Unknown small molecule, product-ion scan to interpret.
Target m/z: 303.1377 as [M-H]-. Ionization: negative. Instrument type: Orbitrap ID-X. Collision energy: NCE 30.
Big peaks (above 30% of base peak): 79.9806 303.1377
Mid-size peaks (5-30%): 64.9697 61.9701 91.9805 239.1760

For [M-H]- the neutral molecule weighs 303.1377 + 1.0073 = 304.1450.
Candidates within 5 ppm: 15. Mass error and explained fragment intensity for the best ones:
C13H24N2O4S -2.3 ppm, 100%
C19H19F3 +3.6 ppm, 0%
C17H16N6 +4.4 ppm, 0%
m/z 79.9806 -> H2NO2S- (from C13H24N2O4S); no match within C19H19F3.
Result: C13H24N2O4S explains the most MS/MS signal at -2.3 ppm, RDBE 3.
Identify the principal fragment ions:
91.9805 CH2NO2S-, loss of C12H21NO2
79.9806 H2NO2S-, loss of C13H21NO2
64.9697 HO2S-, loss of C13H22N2O2
61.9701 NOS-, loss of C13H23NO3
In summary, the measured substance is COCC1(C(=O)N2CC(C)C(CS(N)(=O)=O)C2)CCC1, of composition C13H24N2O4S.
